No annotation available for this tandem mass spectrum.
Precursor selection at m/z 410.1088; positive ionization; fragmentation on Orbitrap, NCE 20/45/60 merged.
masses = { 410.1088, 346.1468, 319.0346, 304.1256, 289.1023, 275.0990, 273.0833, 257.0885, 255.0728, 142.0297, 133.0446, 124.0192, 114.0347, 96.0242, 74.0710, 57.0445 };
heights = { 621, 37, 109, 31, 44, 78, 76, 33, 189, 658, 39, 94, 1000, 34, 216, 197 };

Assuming [M+H]+, what neutral mass results? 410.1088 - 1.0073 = 409.1015 Da.
97 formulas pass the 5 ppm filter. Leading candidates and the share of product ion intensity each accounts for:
C12H18ClF2N9OS +0.9 ppm, 98%
C17H17F2N5O3S -1.2 ppm, 100%
C14H15F4N5O5 +1.4 ppm, 94%
C20H16FN5O2S +1.6 ppm, 93%
C9H19ClF3N9O2S -1.9 ppm, 95%
The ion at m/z 346.1468 discriminates the candidates: C17H17F2N5O3S gives C17H18F2N5O+, while C12H18ClF2N9OS offers no subformula.
Top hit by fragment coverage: C17H17F2N5O3S [-1.2 ppm, RDBE 11]
Explaining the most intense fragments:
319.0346 C15H9F2N2O2S+, loss of C2H9N3O
255.0728 C15H9F2N2+, loss of C2H9N3O3S
124.0192 C6H3FNO+, loss of C11H15FN4O2S
74.0710 C2H8N3+, loss of C15H10F2N2O3S
57.0445 C2H5N2+, loss of C15H13F2N3O3S
Candidate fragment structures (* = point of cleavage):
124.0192 *C(=O)c1ccc(F)cn1
74.0710 *N=C(N)N(*)C
The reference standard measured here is Verubecestat, C17H17F2N5O3S, CN1C(N)=NC(C)(c2cc(NC(=O)c3ccc(F)cn3)ccc2F)CS1(=O)=O.
Class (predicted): Benzene and substituted derivatives / Anilides
